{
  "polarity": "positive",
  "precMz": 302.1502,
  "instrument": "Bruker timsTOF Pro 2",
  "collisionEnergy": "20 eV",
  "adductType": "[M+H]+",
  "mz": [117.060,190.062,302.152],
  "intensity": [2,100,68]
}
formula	C16H19N3O3
fragments	190.062 C9H8N3O2+
groups	ester; methoxy; benzene ring
smiles	C1(OC)CCC(OC(=O)c2ccc(-n3ccnn3)cc2)CC1
name	4-methoxycyclohexyl 4-(1H-1,2,3-triazol-1-yl)benzoate
